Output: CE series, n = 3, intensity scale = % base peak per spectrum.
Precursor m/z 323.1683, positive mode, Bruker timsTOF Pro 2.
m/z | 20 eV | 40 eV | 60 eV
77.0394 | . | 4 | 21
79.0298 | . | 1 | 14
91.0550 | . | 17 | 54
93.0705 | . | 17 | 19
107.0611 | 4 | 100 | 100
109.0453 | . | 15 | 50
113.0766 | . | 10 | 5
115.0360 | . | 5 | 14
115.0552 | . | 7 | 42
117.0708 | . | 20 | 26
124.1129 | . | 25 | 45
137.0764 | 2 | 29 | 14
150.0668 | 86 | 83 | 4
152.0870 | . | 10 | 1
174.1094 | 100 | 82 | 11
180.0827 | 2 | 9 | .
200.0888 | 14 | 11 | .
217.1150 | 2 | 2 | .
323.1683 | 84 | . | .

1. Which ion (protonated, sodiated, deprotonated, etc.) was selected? [M+H]+
2. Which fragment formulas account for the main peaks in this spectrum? 200.0888 C10H12F2NO+; 174.1094 C9H14F2N+; 150.0668 C7H8N3O+; 137.0764 C9H10F+; 124.1129 C8H14N+; 115.0360 C6H5F2+; 109.0453 C7H6F+
3. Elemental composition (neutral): C16H20F2N4O
4. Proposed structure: N1(C(=O)NCCc2cnccn2)C2CCC1CC1(C2)CC1(F)F
